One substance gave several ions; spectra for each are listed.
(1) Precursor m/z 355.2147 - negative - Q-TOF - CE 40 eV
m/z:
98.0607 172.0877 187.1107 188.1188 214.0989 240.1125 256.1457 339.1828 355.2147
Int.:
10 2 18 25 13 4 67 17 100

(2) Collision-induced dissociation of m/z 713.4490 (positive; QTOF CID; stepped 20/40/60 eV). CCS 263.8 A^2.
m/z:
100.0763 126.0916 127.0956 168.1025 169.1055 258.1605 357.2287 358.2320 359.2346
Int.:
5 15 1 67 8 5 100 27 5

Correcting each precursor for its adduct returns 356.2220 from 355.2147 as [M-H]-, 356.2209 from 713.4490 as [2M+H]+.
{"formula": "C20H28N4O2", "fragments": "from the [M-H]- precursor, 339.1828 C19H23N4O2-; 256.1457 C15H18N3O-; 214.0989 C12H12N3O-; 188.1188 C11H14N3-; 98.0607 C5H8NO-", "smiles": "CC(CC(=O)Nc1ccc2[nH]c(C(C)(C)C)nc2c1)N1CCCCC1=O"}
